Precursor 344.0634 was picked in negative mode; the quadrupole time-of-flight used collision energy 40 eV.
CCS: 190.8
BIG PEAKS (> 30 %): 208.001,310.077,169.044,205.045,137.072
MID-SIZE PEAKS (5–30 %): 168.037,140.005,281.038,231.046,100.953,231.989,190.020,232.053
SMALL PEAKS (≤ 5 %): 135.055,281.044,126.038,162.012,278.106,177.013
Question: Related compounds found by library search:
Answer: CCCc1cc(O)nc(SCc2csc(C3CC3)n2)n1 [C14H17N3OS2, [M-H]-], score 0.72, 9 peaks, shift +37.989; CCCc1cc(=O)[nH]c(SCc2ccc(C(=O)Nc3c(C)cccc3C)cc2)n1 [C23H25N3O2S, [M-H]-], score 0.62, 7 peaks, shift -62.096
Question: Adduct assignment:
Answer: [M-H]-
Question: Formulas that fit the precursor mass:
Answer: C7H16F5N5OS2 (-2.8 ppm), C15H15N5OS2 (-3.3 ppm), C12H13F6N3S (-8.0 ppm); 92 CHNOPSFCl formulas within 10 ppm
Question: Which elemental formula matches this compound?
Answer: C15H15N5OS2
Question: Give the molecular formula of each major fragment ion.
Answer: 208.001 C8H6N3S2-, 169.044 C7H9N2OS-, 162.012 C7H4N3S-, 137.072 C7H9N2O-, 135.055 C7H7N2O-
Question: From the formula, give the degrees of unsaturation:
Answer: 11
Question: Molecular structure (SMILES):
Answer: c1ccnc(-c2nc(CSc3nc(O)cc(CCC)n3)cs2)n1
